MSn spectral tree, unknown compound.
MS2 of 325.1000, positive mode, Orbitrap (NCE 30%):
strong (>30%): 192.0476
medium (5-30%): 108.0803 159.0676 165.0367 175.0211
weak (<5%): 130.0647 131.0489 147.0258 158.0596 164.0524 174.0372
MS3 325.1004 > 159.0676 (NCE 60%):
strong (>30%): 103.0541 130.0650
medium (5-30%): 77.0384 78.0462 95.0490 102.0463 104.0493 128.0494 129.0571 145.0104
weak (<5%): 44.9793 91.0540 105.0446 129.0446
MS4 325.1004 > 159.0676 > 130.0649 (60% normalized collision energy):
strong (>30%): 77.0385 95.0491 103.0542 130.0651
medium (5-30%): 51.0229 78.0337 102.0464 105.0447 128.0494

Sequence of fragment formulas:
C18H17N2O2S+ -(C8H8NOS)-> C10H9NO+ -(CHO)-> C9H8N+
Which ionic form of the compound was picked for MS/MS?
[M+H-H2O]+
Chemical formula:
C18H18N2O3S
Enter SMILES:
Cc1ccccc1NC(=O)NCC(O)c1ccc(-c2ccco2)s1
